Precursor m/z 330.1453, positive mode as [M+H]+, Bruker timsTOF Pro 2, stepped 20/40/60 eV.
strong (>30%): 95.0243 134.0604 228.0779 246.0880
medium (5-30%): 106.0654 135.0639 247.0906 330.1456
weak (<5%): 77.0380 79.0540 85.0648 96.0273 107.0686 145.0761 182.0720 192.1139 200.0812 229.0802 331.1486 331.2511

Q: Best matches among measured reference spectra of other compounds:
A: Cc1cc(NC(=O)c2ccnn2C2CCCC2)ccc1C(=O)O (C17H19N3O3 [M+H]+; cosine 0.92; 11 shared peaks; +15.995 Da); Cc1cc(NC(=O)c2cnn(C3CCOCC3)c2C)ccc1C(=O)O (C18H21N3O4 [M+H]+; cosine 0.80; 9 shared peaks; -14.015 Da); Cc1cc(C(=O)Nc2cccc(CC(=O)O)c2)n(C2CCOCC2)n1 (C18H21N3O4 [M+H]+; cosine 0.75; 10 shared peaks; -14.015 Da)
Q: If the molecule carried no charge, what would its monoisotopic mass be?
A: 329.1376
Q: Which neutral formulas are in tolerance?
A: C17H19N3O4 (+1.4 ppm), C15H16FN7O (-6.1 ppm), C16H22F2NO2P (+7.3 ppm); 45 CHNOPSFCl formulas within 10 ppm
Q: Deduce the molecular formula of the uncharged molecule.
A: C17H19N3O4
Q: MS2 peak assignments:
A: 246.0880 C12H12N3O3+, 228.0779 C12H10N3O2+, 134.0604 C8H8NO+, 106.0654 C7H8N+, 95.0243 C4H3N2O+
Q: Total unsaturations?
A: 10
Q: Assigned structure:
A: c1cc(C)c(C(=O)O)cc1NC(=O)c1ccn(C2CCOCC2)n1
